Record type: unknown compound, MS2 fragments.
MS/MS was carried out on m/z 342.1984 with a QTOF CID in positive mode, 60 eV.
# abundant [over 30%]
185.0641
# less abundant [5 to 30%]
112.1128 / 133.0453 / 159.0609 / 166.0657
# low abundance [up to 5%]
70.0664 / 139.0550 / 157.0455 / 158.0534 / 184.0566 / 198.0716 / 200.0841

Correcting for [M+H]+, the parent compound comes out at 342.1984 - 1.0073 = 341.1911 Da.
Note: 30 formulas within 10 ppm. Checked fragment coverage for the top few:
C11H27N5O7 +0.2 ppm, 78%
C20H24FN3O +2.3 ppm, 98%
C10H22F3N9O +3.5 ppm, 28%
C13H21F2N9 +6.8 ppm, 91%
C15H27N5O2S +7.6 ppm, 75%
C20H24FN3O was retained as the molecular formula: +2.3 ppm, RDBE 10, best fragment agreement.
Key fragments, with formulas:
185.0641 C12H8FN+, loss of C8H17N2O
184.0566 C12H7FN+, loss of C8H18N2O
166.0657 C12H8N+, loss of C8H17FN2O
112.1128 C7H14N+, loss of C13H11FN2O
70.0664 C4H8N+, loss of C16H17FN2O
Q: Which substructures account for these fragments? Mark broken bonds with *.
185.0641 *C(c1ccncc1)c1ccc(F)cc1
184.0566 *C(c1ccncc1)c1ccc(F)cc1
166.0657 *c1ccc(C(*)c2ccncc2)cc1
112.1128 *CN1CCC(C)CC1
All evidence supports C20H24FN3O with the connectivity CC1CCN(CC(=O)NC(c2ccncc2)c2ccc(F)cc2)CC1.
